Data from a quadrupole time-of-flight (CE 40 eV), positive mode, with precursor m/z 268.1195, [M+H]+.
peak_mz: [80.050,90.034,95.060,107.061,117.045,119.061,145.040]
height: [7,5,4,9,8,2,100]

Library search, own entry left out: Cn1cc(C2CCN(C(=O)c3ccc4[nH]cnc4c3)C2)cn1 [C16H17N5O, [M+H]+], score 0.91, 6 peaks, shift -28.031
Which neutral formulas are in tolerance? C6H15ClFN9 (-0.3 ppm), C14H13N5O (+0.8 ppm), C9H13F4N5 (+5.7 ppm), C13H18ClN3O (-6.1 ppm), C11H19F2NO2S (+6.6 ppm); 16 CHNOPSFCl formulas within 10 ppm
What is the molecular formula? C14H13N5O
What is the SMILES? O=C(c1cnn2ccccc12)N1CCc2nc[nH]c2C1
